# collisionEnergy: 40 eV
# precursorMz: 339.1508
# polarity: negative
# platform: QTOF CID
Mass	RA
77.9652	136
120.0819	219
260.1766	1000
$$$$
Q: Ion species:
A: [M-H]-
Q: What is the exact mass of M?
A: 340.1569
Q: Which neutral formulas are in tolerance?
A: C15H30ClO4P (+3.1 ppm), C15H24N4O3S (+3.4 ppm), C16H17FN8 (+6.0 ppm), C18H26FO3P (-6.7 ppm), C15H27ClF2N2S (+8.6 ppm); 44 CHNOPSFCl formulas within 10 ppm
Q: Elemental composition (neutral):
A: C15H24N4O3S
Q: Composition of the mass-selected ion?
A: C15H23N4O3S-
Q: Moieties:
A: amide, tertiary amine, sulfonamide, benzene ring
Q: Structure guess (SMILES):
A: C1CN(S(N)(=O)=O)CCCN1CC(=O)Nc1cc(C)cc(C)c1
